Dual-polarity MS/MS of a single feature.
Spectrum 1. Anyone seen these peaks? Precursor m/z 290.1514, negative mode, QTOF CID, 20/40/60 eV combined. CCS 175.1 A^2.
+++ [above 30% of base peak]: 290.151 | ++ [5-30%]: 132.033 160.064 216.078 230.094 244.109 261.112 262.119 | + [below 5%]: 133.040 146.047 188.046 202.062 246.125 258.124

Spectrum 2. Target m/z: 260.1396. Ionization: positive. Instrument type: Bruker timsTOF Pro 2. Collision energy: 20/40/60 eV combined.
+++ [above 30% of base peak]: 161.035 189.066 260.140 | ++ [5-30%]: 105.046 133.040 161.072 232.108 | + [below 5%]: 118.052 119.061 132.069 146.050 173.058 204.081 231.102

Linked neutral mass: 291.1587 from 290.1514 as [M-H]-; 291.1585 from 260.1396 as [M+H-CH3OH]+
1. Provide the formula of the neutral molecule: C15H21N3O3
2. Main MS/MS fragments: from the [M-H]- precursor, 262.119 C13H16N3O3-; 230.094 C12H12N3O2-; 216.078 C11H10N3O2-; 160.064 C9H8N2O-; 132.033 C7H4N2O-
3. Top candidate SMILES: CCN(CCOC)C(=O)c1ccc2c(c1)[nH]c(=O)n2CC
